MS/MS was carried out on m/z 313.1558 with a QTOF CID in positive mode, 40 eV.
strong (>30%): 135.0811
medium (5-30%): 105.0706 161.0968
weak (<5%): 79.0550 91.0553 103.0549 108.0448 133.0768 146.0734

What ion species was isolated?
[M+H]+
Write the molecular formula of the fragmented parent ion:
C18H21N2O3+
What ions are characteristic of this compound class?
91.0553 = benzyl/tropylium
From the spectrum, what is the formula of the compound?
C18H20N2O3
In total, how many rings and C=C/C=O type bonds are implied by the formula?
10
Candidate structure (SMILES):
COc1ccc2c(c1)CCCN(C(C(=O)O)c1cccnc1)C2
